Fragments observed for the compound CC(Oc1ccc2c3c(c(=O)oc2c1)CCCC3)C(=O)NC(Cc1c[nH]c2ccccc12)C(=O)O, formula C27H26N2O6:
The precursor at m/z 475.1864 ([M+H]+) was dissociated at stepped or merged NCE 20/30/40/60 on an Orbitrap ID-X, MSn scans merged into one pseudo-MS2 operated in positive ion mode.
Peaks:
s [30-100%]:
115.054,130.065,146.060,188.071,243.101
m [5-30%]:
118.065,159.092,429.181
